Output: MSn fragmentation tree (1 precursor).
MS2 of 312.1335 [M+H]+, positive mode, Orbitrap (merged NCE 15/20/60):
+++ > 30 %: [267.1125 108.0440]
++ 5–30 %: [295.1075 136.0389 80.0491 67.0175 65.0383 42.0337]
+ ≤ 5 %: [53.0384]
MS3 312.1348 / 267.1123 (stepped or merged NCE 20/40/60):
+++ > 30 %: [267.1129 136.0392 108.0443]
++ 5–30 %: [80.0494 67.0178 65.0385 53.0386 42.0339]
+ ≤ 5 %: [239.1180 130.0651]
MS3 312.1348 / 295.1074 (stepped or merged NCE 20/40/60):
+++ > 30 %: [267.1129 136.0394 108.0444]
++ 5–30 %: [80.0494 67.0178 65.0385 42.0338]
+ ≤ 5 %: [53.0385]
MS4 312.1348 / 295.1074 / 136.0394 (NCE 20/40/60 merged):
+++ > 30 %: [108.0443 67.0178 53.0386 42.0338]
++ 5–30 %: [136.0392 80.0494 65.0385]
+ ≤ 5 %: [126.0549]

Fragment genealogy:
C17H18N3O3+, minus CH3NO gives C16H15N2O2+
C17H18N3O3+, minus H3N gives C17H15N2O3+, minus C10H9NO gives C7H6NO2+
Top-ranked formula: C17H17N3O3
Structure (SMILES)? Cc1cc(C(=O)N2Cc3ccccc3CC2C(N)=O)cc(=O)[nH]1
What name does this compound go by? (3S)-2-(2-hydroxy-6-methylpyridine-4-carbonyl)-1,2,3,4-tetrahydroisoquinoline-3-carboxamide
